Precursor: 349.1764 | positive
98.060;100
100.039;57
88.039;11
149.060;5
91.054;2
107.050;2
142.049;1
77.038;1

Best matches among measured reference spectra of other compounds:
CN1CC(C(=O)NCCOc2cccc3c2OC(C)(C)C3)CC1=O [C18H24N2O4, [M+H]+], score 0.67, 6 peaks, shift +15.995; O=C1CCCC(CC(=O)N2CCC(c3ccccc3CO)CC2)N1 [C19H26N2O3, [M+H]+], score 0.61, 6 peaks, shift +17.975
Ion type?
[M+H]+
Candidate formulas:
C13H27F3N2O3S (-0.9 ppm), C14H20F4N6 (+1.6 ppm), C18H24N2O5 (+1.7 ppm), C17H27F2O3P (+7.3 ppm); 54 CHNOPSFCl formulas within 10 ppm
Top-ranked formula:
C18H24N2O5
Give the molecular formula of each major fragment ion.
149.060 C9H9O2+; 100.039 C4H6NO2+; 98.060 C5H8NO+; 88.039 C3H6NO2+
Going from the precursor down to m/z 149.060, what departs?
C9H16N2O3
Translate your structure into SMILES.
CC1(C)Cc2cccc(OCCNC(=O)CCN3CCOC3=O)c2O1
Instrument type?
Bruker timsTOF Pro 2
CE:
60 eV
CCS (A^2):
184.3
